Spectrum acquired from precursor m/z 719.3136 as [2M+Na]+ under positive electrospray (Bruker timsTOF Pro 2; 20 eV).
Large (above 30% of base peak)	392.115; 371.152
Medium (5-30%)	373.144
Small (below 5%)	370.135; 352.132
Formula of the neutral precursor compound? C17H24N4O2S. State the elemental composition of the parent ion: C34H48N8NaO4S2+.
